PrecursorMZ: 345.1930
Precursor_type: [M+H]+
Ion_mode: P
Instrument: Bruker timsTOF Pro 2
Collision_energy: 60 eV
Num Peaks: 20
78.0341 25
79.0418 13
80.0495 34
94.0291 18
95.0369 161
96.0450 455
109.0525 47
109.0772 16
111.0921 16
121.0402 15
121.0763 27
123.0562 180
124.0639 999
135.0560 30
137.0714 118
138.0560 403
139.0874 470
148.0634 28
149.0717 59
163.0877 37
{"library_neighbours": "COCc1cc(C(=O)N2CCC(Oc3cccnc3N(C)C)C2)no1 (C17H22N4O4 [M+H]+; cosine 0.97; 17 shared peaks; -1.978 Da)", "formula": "C18H24N4O3", "smiles": "CCCc1cc(C(=O)N2CCC(Oc3cccnc3N(C)C)C2)no1"}
